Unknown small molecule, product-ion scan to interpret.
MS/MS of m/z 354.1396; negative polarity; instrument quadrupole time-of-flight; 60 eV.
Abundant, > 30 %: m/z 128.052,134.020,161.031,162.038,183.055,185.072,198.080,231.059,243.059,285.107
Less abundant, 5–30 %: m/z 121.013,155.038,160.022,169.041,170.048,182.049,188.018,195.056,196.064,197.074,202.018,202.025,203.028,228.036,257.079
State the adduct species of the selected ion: [M-H]-. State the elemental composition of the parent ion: C18H20N5OS-. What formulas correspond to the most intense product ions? 285.107 C16H17N2OS-; 243.059 C13H11N2OS-; 231.059 C12H11N2OS-; 203.028 C10H7N2OS-; 188.018 C10H6NOS-; 162.038 C9H8NS-; 161.031 C9H7NS-; 160.022 C9H6NS-. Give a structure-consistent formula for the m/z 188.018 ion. C10H6NOS-. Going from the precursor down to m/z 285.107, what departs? C2H3N3. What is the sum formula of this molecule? C18H21N5OS. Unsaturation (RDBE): 11. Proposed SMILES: Cc1ccc(-c2c[nH]cc2C(=O)N2CCC(Cn3ccnn3)CC2)s1.
